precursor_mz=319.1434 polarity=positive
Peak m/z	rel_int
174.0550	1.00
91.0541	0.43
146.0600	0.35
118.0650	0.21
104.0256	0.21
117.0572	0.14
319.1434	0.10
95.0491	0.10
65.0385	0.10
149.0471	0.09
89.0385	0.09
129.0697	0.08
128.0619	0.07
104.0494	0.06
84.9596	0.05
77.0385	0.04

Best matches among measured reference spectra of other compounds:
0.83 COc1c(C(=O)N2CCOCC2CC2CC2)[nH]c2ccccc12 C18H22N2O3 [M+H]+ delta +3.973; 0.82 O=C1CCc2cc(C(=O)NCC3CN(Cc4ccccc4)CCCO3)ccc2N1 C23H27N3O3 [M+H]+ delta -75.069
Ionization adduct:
[M+H]+
What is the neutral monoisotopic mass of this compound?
318.1368
Elemental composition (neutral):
C20H18N2O2
Assigned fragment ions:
174.0550 C10H8NO2+; 146.0600 C9H8NO+; 129.0697 C10H9+; 128.0619 C10H8+; 118.0650 C8H8N+; 117.0572 C8H7N+; 104.0494 C7H6N+; 77.0385 C6H5+
Neutral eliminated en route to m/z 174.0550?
C10H11N
Structural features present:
amide; methoxy; benzene ring; indole
Elucidated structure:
COc1c(C(=O)N2CC=C(c3ccccc3)C2)[nH]c2ccccc12
Instrument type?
Orbitrap ID-X, MSn scans merged into one pseudo-MS2
Energy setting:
stepped or merged NCE 20/30/40/60
